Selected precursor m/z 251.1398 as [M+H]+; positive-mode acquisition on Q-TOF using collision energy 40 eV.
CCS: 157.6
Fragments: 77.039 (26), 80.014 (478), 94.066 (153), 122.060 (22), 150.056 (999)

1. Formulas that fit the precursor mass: C10H19FN2O4 (-1.4 ppm), C13H18N2O3 (+3.1 ppm), C11H20F2N2S (+4.0 ppm), C11H15FN6 (-6.8 ppm); 9 CHNOPSFCl formulas within 10 ppm
2. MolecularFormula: C13H18N2O3
3. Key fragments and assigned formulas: 150.056 C8H8NO2+; 94.066 C6H8N+; 80.014 C4H2NO+
4. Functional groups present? amide, alcohol, pyrrolidine
5. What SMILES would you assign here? CC1(O)CCN(C(=O)c2onc3c2CCCC3)C1
6. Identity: 3-methyl-1-(4,5,6,7-tetrahydro-2,1-benzoxazole-3-carbonyl)pyrrolidin-3-ol
